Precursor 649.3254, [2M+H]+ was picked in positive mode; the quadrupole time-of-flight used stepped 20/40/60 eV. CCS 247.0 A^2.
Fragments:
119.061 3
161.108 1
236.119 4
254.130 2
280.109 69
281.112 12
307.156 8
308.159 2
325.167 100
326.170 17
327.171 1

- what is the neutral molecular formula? C18H20N4O2
- Rings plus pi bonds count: 11
- Give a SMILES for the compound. CCNC(=O)c1ccc(C)c(NC(=O)c2ccnc(C3CC3)n2)c1
